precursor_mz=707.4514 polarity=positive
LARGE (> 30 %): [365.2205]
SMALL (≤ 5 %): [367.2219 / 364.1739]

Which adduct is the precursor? [2M+Na]+. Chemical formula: C21H30N2O2. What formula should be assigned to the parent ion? C42H60N4NaO4+. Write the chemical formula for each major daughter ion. 365.2205 C21H30N2NaO2+. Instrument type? Bruker timsTOF Pro 2. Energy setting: 20/40/60 eV combined. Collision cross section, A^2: 268.8.
